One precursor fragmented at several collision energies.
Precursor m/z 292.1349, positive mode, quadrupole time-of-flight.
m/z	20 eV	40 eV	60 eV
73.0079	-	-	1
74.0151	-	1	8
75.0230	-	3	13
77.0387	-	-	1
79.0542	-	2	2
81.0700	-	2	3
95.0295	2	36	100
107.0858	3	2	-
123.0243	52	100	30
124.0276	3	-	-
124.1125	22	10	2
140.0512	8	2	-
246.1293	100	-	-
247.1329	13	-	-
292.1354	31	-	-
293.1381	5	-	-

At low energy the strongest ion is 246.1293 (C15H17FNO+), but at high energy 95.0295 (C6H4F+) outgrows it.
adduct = [M+H]+
fragments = 246.1293 C15H17FNO+; 124.1125 C8H14N+; 123.0243 C7H4FO+; 95.0295 C6H4F+; 75.0230 C6H3+
formula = C16H18FNO3
smiles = O=C(O)C1CC2CCCCC2N1C(=O)c1cccc(F)c1
name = 1-(3-fluorobenzoyl)-octahydro-1H-indole-2-carboxylic acid
